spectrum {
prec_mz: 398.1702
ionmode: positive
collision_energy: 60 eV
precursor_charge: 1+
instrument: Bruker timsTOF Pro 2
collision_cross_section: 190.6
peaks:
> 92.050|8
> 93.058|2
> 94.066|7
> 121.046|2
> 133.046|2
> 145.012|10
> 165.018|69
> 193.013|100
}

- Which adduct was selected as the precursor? [M+H]+
- Molecular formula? C22H24FN3OS
- In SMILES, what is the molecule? Cc1c(C(=O)N2CCC(CN(C)Cc3cccnc3)C2)sc2cccc(F)c12
- Can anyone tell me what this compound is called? {[1-(4-fluoro-3-methyl-1-benzothiophene-2-carbonyl)pyrrolidin-3-yl]methyl}(methyl)[(pyridin-3-yl)methyl]amine
